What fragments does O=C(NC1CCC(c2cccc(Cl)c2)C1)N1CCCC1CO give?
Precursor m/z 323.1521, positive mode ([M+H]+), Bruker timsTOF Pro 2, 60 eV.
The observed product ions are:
(65.0390,3)
(67.0545,13)
(82.0648,8)
(84.0806,100)
(85.0649,8)
(89.0386,5)
(102.0918,63)
(125.0154,60)
(129.0696,2)
